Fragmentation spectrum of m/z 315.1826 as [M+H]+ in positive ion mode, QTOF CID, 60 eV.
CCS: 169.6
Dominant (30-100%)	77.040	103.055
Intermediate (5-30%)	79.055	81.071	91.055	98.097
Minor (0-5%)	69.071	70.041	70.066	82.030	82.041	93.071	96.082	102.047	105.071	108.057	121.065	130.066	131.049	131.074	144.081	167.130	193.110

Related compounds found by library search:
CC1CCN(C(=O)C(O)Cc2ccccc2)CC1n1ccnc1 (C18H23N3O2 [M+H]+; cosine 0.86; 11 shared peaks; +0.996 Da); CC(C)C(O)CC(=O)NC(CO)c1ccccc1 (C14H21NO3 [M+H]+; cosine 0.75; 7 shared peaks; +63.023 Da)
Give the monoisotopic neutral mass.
314.1743
Candidate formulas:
C9H24ClFN8O (+2.4 ppm), C17H22N4O2 (+3.3 ppm), C9H26N6O4S (+5.4 ppm), C12H28FN2O4P (-5.6 ppm), C12H22F4N4O (+7.5 ppm); 27 CHNOPSFCl formulas within 10 ppm
Predicted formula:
C17H22N4O2
What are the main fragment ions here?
103.055 C8H7+, 98.097 C6H12N+, 77.040 C6H5+
Candidate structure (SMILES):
O=C(C(O)Cc1ccccc1)N1CCCC(Cn2cncn2)C1
